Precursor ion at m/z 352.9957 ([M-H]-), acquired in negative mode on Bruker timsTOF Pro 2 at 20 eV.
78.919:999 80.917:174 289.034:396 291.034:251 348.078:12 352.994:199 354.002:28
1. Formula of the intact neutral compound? C14H15BrN2O2S
2. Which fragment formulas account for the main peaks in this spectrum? 78.919 Br-
3. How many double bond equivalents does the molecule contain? 8
4. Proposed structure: Cc1cc(Br)c(S(=O)(=O)Nc2ncccc2C)cc1C
